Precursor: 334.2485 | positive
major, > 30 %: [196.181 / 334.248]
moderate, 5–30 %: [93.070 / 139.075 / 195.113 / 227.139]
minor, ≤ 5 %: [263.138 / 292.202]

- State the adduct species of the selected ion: [M+H]+
- Elemental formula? C19H31N3O2
- What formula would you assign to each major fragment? 196.181 C11H22N3+; 139.075 C8H11O2+; 93.070 C7H9+
- Structure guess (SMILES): CC(C)CCn1ncc(NC(=O)C2CC23CCOCC3)c1C(C)C
- Which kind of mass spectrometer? Orbitrap ID-X
- Collision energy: NCE 20%
